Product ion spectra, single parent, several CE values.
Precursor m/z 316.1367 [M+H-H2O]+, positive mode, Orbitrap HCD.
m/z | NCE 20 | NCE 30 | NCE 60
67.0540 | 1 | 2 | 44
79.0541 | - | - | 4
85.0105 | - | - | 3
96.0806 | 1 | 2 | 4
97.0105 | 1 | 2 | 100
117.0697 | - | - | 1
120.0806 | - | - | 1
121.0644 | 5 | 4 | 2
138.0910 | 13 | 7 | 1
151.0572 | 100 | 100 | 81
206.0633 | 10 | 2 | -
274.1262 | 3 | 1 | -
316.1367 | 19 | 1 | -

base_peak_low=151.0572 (C9H11S+); base_peak_high=97.0105 (C5H5S+)
FRAGMENTS	206.0633 C11H12NOS+, 151.0572 C9H11S+, 138.0910 C8H12NO+, 97.0105 C5H5S+, 67.0540 C5H7+
FORMULA	C18H23NO3S
SMILES	Cc1cc(C(O)CNC(=O)C2(c3cccs3)CCCC2)c(C)o1
